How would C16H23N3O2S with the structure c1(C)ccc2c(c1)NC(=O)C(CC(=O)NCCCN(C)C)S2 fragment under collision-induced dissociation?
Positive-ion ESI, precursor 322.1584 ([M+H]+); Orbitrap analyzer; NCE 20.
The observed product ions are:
322.159; 100 (C16H24N3O2S+)
277.101; 37 (C14H17N2O2S+)
121.065; 22
138.055; 6 (C7H8NO2+)
214.098; 2
185.071; 2 (C11H9N2O+)
304.149; 2 (C16H22N3OS+)
